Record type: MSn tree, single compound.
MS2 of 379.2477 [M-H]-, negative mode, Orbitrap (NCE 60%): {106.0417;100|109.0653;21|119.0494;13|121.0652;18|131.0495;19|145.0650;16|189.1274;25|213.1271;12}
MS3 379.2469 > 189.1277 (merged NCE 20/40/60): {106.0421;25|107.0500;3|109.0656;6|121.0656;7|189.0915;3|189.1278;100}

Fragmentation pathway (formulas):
C22H35O5- -(C9H18O4)-> C13H17O-
{"formula": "C22H36O5", "class": "Lipids and lipid-like molecules > Fatty Acyls > Fatty acids and conjugates", "name": "Limaprost", "smiles": "C1(=O)CC(O)C(C=CC(O)CC(C)CCCC)C1CCCCC=CC(=O)O"}
